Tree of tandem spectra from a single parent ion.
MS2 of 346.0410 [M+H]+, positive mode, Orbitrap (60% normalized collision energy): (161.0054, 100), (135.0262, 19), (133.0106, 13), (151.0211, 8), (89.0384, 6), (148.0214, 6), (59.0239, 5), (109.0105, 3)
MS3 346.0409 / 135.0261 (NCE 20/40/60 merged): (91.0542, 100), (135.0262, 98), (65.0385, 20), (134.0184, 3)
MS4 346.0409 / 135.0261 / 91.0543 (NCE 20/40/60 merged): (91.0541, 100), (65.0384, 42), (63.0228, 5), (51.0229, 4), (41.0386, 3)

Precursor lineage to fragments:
C16H13ClN3O2S+, minus C8H6ClN3O2 gives C8H7S+, minus CS gives C7H7+
1. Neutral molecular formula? C16H12ClN3O2S
2. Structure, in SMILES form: c1cccc2c(C(=O)NNC(=O)Nc3cccc(Cl)c3)csc12
